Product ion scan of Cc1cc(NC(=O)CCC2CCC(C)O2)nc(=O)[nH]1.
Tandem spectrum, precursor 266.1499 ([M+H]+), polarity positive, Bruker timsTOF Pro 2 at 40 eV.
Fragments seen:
- 67.054/6 (C5H7+)
- 79.054/18 (C6H7+)
- 81.070/60 (C6H9+)
- 95.086/36 (C7H11+)
- 108.056/8 (C5H6N3+)
- 109.040/10 (C5H5N2O+)
- 123.081/6 (C8H11O+)
- 126.066/100 (C5H8N3O+)
CCS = 160.7
